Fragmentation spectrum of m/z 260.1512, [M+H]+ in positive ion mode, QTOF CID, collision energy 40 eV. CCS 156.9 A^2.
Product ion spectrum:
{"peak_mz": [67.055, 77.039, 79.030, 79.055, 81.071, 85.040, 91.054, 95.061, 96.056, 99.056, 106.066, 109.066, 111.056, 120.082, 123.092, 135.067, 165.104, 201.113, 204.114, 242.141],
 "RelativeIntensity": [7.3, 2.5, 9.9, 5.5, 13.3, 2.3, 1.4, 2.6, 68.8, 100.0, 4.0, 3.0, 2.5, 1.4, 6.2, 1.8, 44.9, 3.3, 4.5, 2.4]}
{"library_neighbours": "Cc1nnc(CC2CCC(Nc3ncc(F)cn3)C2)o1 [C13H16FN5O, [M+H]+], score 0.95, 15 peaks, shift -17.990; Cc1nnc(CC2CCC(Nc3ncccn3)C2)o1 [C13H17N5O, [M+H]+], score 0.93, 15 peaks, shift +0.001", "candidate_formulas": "C13H17N5O (+2.4 ppm), C7H19F2N5O3 (-6.5 ppm), C8H17F4N5 (+7.4 ppm); 8 CHNOPSFCl formulas within 10 ppm", "formula": "C13H17N5O", "fragments": "165.104 C9H13N2O+, 99.056 C4H7N2O+, 96.056 C4H6N3+", "smiles": "Cc1nnc(CC2CCC(Nc3cnccn3)C2)o1"}
